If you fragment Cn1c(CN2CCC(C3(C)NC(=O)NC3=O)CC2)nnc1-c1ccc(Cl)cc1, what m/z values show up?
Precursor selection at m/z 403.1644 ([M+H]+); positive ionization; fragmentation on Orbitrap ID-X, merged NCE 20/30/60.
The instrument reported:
44.0495  5 = C2H6N+
82.0650  3 = C5H8N+
96.0806  28 = C6H10N+
97.0884  7 = C6H11N+
110.0963  2 = C7H12N+
124.0755  16 = C7H10NO+
167.0814  9 = C8H11N2O2+
194.0479  8 = C9H9ClN3+
210.1237  100 = C10H16N3O2+
403.1646  8 = C19H24ClN6O2+
